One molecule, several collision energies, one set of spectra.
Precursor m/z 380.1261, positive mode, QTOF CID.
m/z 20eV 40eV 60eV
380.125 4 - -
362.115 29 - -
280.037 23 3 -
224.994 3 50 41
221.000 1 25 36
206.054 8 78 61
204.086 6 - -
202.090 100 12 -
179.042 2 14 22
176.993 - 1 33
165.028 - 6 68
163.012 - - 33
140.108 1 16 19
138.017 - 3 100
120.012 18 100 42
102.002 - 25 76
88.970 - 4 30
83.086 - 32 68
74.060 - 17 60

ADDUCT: [M+H]+
FRAGMENTS: 362.115 C15H19F3N3O2S+, 280.037 C9H9F3N3O2S+, 224.994 C6H4F3N2O2S+, 221.000 C7H4F3N2OS+, 179.042 C6H6F3N2O+, 176.993 C5H3F2N2OS+, 165.028 C5H4F3N2O+, 163.012 C5H2F3N2O+
FORMULA: C15H20F3N3O3S
NAME: N-cyclohexyl-2-{[4-hydroxy-6-(trifluoromethyl)pyrimidin-2-yl]methanesulfinyl}-N-methylacetamide
SMILES: CN(C(=O)CS(=O)Cc1nc(O)cc(C(F)(F)F)n1)C1CCCCC1
